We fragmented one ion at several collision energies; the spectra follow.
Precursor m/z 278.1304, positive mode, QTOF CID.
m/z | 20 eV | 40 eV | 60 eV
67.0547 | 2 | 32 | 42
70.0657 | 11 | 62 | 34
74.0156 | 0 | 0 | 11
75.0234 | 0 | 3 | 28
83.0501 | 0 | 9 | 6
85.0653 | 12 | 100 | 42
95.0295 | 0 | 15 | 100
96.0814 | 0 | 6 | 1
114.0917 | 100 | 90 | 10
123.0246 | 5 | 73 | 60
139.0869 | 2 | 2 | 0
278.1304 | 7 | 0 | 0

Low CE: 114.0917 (C6H12NO+) most intense. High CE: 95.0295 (C6H4F+) most intense.
Question: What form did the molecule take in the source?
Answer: [M+H]+
Question: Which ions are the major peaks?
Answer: 114.0917 C6H12NO+; 95.0295 C6H4F+; 85.0653 C5H9O+; 75.0234 C6H3+; 70.0657 C4H8N+; 67.0547 C5H7+
Question: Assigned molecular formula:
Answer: C14H16FN3O2
Question: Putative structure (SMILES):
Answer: o1nc(CNC2CCCOC2)nc1-c1ccccc1F
